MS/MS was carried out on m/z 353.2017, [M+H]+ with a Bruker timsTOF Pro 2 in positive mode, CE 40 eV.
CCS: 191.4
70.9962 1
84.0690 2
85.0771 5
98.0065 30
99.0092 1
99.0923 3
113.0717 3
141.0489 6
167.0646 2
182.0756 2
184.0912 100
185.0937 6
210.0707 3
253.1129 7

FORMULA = C17H28N4O2S
SMILES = C(=O)(NCCOC1CCCCC1)N1CCN(Cc2cscn2)CC1
NAME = N-[2-(cyclohexyloxy)ethyl]-4-[(1,3-thiazol-4-yl)methyl]piperazine-1-carboxamide
